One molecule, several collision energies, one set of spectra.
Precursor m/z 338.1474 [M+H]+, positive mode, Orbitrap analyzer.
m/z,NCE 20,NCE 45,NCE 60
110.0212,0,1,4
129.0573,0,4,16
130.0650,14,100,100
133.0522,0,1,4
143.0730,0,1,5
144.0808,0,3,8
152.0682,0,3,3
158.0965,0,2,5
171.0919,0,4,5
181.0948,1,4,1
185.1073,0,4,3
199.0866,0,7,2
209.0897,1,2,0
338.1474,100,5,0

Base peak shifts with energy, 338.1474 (C17H19F3N3O+) first, then 130.0650 (C9H8N+) at the top of the ramp.
List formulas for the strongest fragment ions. 130.0650 C9H8N+; 129.0573 C9H7N+. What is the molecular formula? C17H18F3N3O. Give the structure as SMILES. FC(F)(F)CN1CCN(C(=O)c2ccnc3ccccc23)CC1C.
